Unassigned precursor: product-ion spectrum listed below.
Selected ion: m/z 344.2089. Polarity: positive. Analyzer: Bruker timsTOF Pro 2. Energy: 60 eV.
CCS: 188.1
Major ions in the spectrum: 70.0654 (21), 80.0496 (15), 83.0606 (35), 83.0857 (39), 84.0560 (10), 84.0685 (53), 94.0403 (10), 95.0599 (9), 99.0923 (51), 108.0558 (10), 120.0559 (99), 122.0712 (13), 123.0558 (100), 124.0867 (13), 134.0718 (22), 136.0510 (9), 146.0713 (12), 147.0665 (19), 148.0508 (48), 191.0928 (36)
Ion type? [M+H]+
Looking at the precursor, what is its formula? C18H26N5O2+
Assignment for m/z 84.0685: C4H8N2+
What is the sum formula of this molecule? C18H25N5O2
Degree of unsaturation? 9
Functional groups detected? amide, tertiary amine, piperazine, pyrazole, pyrimidine
Report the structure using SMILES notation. c1(=O)cc(CN2CCN(C(=O)CC3CCCC3)CC2)[nH]c2ccnn12
